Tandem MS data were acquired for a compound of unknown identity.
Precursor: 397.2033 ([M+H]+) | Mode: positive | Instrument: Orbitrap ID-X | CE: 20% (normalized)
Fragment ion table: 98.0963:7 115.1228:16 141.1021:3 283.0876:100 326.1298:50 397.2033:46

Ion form [M+H]+; neutral M computed as 397.2033 - 1.0073 = 396.1960.
Elemental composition C22H25FN4O2 (-0.3 ppm, RDBE 12), picked from 40 formulas within 5 ppm.
Consistent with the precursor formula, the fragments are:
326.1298 C18H17FN3O2+, loss of pyrrolidine (C4H9N)
283.0876 C16H12FN2O2+, loss of C6H14N2
141.1021 C7H13N2O+, loss of C15H13FN2O
115.1228 C6H15N2+, loss of C16H11FN2O2
98.0963 C6H12N+, loss of C16H14FN3O2
Proposed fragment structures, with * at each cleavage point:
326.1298 *CCNC(=O)c1c(C)[nH]c(C=C2C(=O)Nc3ccc(F)cc32)c1C
283.0876 *C(=O)c1c(C)[nH]c(C=C2C(=O)Nc3ccc(F)cc32)c1C
141.1021 *C(=O)NCCN1CCCC1
115.1228 *NCCN1CCCC1
Confirmed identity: Toceranib, C22H25FN4O2, Cc1[nH]c(C=C2C(=O)Nc3ccc(F)cc32)c(C)c1C(=O)NCCN1CCCC1
